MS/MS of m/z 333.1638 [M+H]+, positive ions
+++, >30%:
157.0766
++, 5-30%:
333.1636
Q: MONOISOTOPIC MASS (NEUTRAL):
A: 332.1558
Q: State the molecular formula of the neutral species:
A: C18H24N2O2S
Q: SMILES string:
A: O=S(=O)(CCCC1CCCC1)Cc1ccn(-c2ccccc2)n1
Q: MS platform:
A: Bruker timsTOF Pro 2
Q: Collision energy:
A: 20 eV
Q: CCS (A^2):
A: 188.8
